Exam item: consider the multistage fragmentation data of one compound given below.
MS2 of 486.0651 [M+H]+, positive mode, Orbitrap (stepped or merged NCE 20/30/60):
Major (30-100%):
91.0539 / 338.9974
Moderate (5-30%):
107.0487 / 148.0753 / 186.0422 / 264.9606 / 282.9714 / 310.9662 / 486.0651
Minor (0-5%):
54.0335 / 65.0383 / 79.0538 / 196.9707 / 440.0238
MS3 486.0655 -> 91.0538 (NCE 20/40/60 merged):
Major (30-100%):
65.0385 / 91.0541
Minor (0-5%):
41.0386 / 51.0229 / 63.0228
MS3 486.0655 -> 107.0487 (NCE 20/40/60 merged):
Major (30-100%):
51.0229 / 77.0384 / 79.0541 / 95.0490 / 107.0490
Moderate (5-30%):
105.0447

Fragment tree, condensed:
C22H21BrN3O5+ -(C15H14BrN3O5)-> C7H7+
- Proposed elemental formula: C22H20BrN3O5
- What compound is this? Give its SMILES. CCOC(=O)c1nn(-c2cccc(Br)c2)c(=O)cc1OCC(=O)NCc1ccccc1
